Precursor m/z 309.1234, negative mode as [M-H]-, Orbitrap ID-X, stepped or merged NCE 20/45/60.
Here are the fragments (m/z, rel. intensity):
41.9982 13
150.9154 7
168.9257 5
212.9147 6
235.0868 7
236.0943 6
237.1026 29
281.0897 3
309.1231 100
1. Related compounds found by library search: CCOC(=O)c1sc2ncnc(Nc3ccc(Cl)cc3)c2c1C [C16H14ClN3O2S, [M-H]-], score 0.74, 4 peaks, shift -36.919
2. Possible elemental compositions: C18H21ClF2 (+2.2 ppm), C11H23FN4OS2 (+3.0 ppm), C18H18N2O3 (-3.4 ppm), C11H23N2O6P (+4.2 ppm); 21 CHNOPSFCl formulas within 5 ppm
3. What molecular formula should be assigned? C18H18N2O3
4. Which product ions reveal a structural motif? 41.9982 = cyanate
5. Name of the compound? VEGF Receptor 2 Kinase Inhibitor I
6. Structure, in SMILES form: Cc1c(C=C2C(=O)Nc3ccccc32)[nH]c(C)c1C(=O)OCC
